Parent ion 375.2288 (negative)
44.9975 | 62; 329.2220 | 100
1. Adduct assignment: [M+HCOO]-
2. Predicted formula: C20H30N2O2
3. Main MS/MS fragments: 329.2220 C20H29N2O2-
4. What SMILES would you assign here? c1cc(NC(=O)C(C)C)ccc1C1(C(=O)NC(C)C)CCCCC1
5. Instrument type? Orbitrap ID-X
6. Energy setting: NCE 15%
